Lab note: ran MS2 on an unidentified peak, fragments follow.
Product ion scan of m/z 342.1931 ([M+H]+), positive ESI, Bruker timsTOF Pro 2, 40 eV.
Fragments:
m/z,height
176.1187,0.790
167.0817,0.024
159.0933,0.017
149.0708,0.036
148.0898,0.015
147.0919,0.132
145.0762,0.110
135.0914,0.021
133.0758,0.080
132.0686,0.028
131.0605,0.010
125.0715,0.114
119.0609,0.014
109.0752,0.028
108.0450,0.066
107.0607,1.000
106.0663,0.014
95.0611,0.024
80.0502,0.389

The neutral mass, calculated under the [M+H]+ assumption, is 342.1931 - 1.0073 = 341.1858 Da.
33 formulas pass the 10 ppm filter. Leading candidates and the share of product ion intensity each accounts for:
C15H24FN5O3 -1.4 ppm, 100%
C18H23N5O2 +1.9 ppm, 100%
C16H28N3O3P -2.9 ppm, 100%
Result: C18H23N5O2 (+1.9 ppm, RDBE 10). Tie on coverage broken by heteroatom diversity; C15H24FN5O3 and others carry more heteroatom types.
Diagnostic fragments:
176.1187 C10H14N3+, loss of C8H10N2O2
147.0919 C9H11N2+, loss of C9H13N3O2
145.0762 C9H9N2+, loss of C9H15N3O2
133.0758 C8H9N2+, loss of C10H15N3O2
125.0715 C6H9N2O+, loss of C12H15N3O
107.0607 C6H7N2+, loss of C12H17N3O2
80.0502 C5H6N+, loss of C13H18N4O2
What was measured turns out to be CC(=O)NCc1cc(OC2CCN(Cc3ccnc(N)c3)C2)ccn1, i.e. C18H23N5O2.
